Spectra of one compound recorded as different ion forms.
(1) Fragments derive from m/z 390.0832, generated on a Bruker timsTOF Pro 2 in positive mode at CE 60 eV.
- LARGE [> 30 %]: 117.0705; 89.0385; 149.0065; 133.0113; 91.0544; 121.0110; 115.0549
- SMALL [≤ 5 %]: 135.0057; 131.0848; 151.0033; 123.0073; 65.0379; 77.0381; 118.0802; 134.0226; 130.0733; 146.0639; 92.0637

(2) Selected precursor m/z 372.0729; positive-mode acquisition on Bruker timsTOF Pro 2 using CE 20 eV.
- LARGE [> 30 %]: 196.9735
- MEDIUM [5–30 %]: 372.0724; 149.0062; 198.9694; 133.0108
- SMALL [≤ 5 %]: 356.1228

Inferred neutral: 389.0759 from 390.0832 as [M+H]+; 389.0762 from 372.0729 as [M+H-H2O]+
1. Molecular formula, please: C19H19NO4S2
2. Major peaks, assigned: from the [M+H]+ precursor, 133.0113 C8H5S+, 117.0705 C9H9+, 115.0549 C9H7+, 91.0544 C7H7+, 89.0385 C7H5+
3. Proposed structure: C(CC(Cc1ccccc1)NS(=O)(=O)c1csc2ccccc12)C(=O)O
4. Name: 4-(1-benzothiophene-3-sulfonamido)-5-phenylpentanoic acid
